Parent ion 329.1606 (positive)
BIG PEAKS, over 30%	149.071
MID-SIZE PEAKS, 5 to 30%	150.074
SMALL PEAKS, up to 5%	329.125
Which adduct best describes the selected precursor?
[M+H]+
Which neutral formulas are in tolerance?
C15H22F2N4S (0.0 ppm), C17H20N4O3 (-0.7 ppm), C10H26ClN6O2P (-3.1 ppm), C17H23ClF2N2 (+4.7 ppm), C17H25FO3S (+7.6 ppm); 43 CHNOPSFCl formulas within 10 ppm
Neutral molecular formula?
C17H20N4O3
Q: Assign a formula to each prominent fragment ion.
149.071 C8H9N2O+
Functional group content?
amide; methoxy; benzene ring; pyridine
Tentative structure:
COc1ccc(NC(C)=O)c(NC(=O)c2ccc(N(C)C)nc2)c1
MS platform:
Bruker timsTOF Pro 2
CE:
20 eV
Collision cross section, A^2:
184.0
